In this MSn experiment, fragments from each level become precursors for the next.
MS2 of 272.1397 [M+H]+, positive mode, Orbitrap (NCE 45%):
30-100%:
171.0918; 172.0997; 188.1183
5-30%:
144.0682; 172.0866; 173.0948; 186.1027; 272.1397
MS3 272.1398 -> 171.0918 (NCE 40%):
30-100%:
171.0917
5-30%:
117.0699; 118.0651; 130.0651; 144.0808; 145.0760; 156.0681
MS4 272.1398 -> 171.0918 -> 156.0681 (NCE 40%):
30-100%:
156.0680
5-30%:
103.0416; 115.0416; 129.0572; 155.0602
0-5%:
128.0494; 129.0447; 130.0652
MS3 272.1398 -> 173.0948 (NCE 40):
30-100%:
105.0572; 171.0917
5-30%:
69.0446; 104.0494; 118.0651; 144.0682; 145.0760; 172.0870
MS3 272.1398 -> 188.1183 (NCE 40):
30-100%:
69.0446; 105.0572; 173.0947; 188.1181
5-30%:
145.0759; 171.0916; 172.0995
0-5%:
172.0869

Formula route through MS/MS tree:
C15H18N3O2+ -(C4H7NO2)-> C11H11N2+ -(CH3)-> C10H8N2+
C15H18N3O2+ -(C5H7O2)-> C10H11N3+
C15H18N3O2+ -(C4H4O2)-> C11H14N3+
formula	C15H17N3O2
smiles	CC(NC(=O)C1(O)CC1)c1ccc(-n2ccnc2)cc1
